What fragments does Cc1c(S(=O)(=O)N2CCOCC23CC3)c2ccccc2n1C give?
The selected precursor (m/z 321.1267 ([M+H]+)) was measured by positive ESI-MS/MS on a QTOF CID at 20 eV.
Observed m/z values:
112.077  0.047
144.081  0.172
145.089  0.222
158.097  0.118
160.076  0.388
208.043  1.000
210.039  0.080
